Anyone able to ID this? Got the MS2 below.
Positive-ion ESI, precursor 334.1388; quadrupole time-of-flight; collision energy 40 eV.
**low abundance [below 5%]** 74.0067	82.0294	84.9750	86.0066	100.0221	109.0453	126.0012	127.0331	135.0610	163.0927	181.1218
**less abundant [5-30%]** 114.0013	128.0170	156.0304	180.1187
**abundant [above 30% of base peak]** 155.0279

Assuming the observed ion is [M+H]+, M is 334.1388 - 1.0073 = 333.1315 Da.
Taking C17H20FN3OS from the 53 candidates at 10 ppm (+1.2 ppm error, RDBE 9).
Proposed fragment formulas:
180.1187 C11H15FN+, loss of C6H6N2OS
163.0927 C11H12F+, loss of C6H9N3OS
155.0279 C6H7N2OS+, loss of C11H14FN
128.0170 C5H6NOS+, loss of C12H15FN2
109.0453 C7H6F+, loss of C10H15N3OS; fluorobenzyl
Substructures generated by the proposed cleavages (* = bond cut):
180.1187 *N1CCC(Cc2ccc(F)cc2)C1
163.0927 *CCC(C*)Cc1ccc(F)cc1
155.0279 *C(=O)c1c(C)nsc1NC
128.0170 *C(=O)c1c(C)nsc1*
Identified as N(C)c1snc(C)c1C(=O)N1CCC(Cc2ccc(F)cc2)C1 (molecular formula C17H20FN3OS).
